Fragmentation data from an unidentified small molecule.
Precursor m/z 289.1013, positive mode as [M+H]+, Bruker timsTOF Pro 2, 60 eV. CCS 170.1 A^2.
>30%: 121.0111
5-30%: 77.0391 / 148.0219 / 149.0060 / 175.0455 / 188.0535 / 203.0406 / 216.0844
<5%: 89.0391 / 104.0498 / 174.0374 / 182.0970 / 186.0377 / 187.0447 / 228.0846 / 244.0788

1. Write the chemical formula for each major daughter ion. 216.0844 C13H14NS+, 203.0406 C11H9NOS+, 188.0535 C11H10NS+, 186.0377 C11H8NS+, 175.0455 C10H9NS+, 148.0219 C8H6NS+, 121.0111 C7H5S+, 77.0391 C6H5+
2. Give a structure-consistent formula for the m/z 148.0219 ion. C8H6NS+
3. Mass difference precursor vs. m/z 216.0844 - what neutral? C2H3NO2
4. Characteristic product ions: 77.0391 = phenyl
5. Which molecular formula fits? C15H16N2O2S
6. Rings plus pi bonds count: 9
7. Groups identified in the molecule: amide, phenol, benzene ring, thiazole
8. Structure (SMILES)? C1CCC(c2nc(-c3ccc(O)c(C(N)=O)c3)cs2)C1
9. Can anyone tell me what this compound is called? 5-(2-cyclopentyl-1,3-thiazol-4-yl)-2-hydroxybenzamide
